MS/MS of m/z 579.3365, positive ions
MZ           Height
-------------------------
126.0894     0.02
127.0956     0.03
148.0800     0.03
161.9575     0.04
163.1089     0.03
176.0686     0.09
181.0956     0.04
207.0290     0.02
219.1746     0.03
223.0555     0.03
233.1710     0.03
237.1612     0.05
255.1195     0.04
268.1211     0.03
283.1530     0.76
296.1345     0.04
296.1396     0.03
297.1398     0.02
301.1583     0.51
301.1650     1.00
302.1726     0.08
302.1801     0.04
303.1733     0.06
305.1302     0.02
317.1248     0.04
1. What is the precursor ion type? [2M+Na]+
2. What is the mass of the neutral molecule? 278.1743
3. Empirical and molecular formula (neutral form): C14H22N4O2
4. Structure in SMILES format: CCc1[nH]nc(NC(=O)C(CC)N2CCCC2=O)c1C
5. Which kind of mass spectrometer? Bruker timsTOF Pro 2
6. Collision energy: 60 eV
7. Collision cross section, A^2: 234.8
